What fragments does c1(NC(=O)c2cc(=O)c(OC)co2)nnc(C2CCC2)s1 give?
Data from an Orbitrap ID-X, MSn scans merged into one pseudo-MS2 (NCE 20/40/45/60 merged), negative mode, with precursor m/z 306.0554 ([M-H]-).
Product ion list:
65.003 / 31
65.014 / 62
82.006 / 445
106.017 / 153
110.001 / 376
122.012 / 35
125.024 / 160
150.007 / 71
178.002 / 471
193.025 / 999
278.024 / 544
306.055 / 711
